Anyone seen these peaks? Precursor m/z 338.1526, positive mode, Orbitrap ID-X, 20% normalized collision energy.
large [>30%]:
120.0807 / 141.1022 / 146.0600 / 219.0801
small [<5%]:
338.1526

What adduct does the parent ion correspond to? [M+H]+
Give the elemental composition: C16H23N3O3S
Assigned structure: CS(=O)(=O)NCC1CCCCN1C(=O)N1CCc2ccccc21
